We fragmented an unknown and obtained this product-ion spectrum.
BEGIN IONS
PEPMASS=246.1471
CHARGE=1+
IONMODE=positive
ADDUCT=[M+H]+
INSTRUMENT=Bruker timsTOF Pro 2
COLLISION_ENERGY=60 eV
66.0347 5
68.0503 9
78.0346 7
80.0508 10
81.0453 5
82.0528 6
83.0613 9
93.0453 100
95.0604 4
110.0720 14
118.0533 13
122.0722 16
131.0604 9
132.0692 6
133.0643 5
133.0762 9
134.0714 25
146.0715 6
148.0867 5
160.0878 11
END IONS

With [M+H]+ as the ion type, we get M = 246.1471 - 1.0073 = 245.1398.
How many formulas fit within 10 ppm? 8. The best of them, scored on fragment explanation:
C8H16FN7O -0.9 ppm, 80%
C11H15N7 +3.8 ppm, 100%
C15H19NO2 -7.2 ppm, 30%
C8H19N7S -10.0 ppm, 67%
best_formula=C11H15N7 ppm_error=+3.8 rdbe=8
Sub-formulas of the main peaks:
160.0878 C9H10N3+, loss of C2H6N4
134.0714 C7H8N3+, loss of C4H8N4
122.0722 C6H8N3+, loss of C5H8N4
118.0533 C7H6N2+, loss of C4H10N5
110.0720 C5H8N3+, loss of C6H8N4
93.0453 C5H5N2+, loss of C6H11N5
68.0503 C4H6N+, loss of C7H10N6
Fragment-to-structure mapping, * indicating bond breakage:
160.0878 *C1CN(c2ncc(C)cn2)CC1*
134.0714 *CN(C*)c1ncc(C)cn1
110.0720 *N(*)c1ncc(C)cn1
93.0453 *c1ncc(C)cn1
Identified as Cc1cnc(N2CC(N)C(n3ccnn3)C2)nc1 (molecular formula C11H15N7).
